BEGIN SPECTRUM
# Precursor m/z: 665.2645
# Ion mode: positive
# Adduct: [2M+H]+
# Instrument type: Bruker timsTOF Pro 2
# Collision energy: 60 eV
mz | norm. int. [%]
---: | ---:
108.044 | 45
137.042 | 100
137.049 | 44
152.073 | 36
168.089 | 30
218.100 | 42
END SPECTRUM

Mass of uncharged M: 332.1285
Parent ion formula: C32H35F2N8O6+
Top-ranked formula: C16H17FN4O3
What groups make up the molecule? carboxylic acid; amide; benzene ring; aryl fluoride
Proposed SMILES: Cc1ccc(C(=O)NC2CC(C(=O)O)CC2n2ccnn2)cc1F
